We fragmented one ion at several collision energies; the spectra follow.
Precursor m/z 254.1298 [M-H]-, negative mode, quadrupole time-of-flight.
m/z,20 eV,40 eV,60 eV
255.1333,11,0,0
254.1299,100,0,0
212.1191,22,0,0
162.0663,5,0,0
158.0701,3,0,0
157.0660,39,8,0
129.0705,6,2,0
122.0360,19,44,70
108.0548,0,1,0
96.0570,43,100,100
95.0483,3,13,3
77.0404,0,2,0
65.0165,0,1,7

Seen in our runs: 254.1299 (C15H16N3O-) tops the low-energy scan, 96.0570 (C4H6N3-) tops the high-energy scan.
FRAGMENTS	212.1191 C13H14N3-, 157.0660 C11H9O-, 122.0360 C5H4N3O-, 96.0570 C4H6N3-
FORMULA	C15H17N3O
SMILES	Cc1cc(NC(=O)CC2CC2c2ccccc2)[nH]n1
NAME	N-(3-methyl-1H-pyrazol-5-yl)-2-[(1S,2R)-2-phenylcyclopropyl]acetamide
